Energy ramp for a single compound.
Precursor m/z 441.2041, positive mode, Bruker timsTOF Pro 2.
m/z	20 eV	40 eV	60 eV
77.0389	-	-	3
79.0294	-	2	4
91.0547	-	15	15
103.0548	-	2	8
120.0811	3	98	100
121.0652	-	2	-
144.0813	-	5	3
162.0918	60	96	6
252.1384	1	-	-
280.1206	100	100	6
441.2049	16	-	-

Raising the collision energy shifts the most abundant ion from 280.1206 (C15H14N5O+) to 120.0811 (C8H10N+).
Question: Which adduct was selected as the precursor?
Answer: [M+H]+
Question: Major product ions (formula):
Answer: 280.1206 C15H14N5O+; 162.0918 C10H12NO+; 120.0811 C8H10N+; 91.0547 C7H7+
Question: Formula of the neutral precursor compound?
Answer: C25H24N6O2
Question: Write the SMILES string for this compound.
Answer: CC(=O)Nc1cccc(C(C)N(Cc2ccccc2)C(=O)c2ccc(-n3ccnc3)nn2)c1
